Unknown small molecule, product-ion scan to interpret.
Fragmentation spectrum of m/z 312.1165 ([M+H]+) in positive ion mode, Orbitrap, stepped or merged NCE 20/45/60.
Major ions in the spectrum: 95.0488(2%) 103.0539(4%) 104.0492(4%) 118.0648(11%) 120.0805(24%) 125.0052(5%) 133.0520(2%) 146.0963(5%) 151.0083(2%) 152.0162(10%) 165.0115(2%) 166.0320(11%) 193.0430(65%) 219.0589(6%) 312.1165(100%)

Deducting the [M+H]+ adduct from the precursor gives 312.1165 - 1.0073 = 311.1092 Da.
Entry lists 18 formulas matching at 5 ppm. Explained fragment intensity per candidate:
C17H17N3OS 0.0 ppm, 100%
C9H19ClFN7S -1.0 ppm, 83%
C16H19ClFNO2 +1.2 ppm, 78%
C14H18FN3O2S -3.7 ppm, 100%
Equal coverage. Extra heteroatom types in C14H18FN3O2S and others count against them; C17H17N3OS stands (0.0 ppm, RDBE 11).
Peak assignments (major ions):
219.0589 C11H11N2OS+, loss of C6H7N
193.0430 C9H9N2OS+, loss of C8H9N
152.0162 C7H6NOS+, loss of C10H12N2
120.0805 C8H10N+, loss of C9H8N2OS
118.0648 C8H8N+, loss of C9H10N2OS
Pieces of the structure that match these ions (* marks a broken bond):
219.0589 *CCN(CC*)c1nc2ccc(O)cc2s1
152.0162 *c1nc2ccc(O)cc2s1
Identified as Oc1ccc2nc(N3CCN(c4ccccc4)CC3)sc2c1 (molecular formula C17H17N3OS).
